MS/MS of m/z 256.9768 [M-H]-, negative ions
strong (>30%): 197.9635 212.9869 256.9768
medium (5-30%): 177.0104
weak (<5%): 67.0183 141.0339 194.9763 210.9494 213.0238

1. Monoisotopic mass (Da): 257.9850
2. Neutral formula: C11H8Cl2O3
3. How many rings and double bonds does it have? 7
4. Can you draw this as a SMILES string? O=C(O)C1CC1C(=O)c1ccc(Cl)c(Cl)c1
5. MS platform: Orbitrap ID-X
6. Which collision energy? NCE 20%
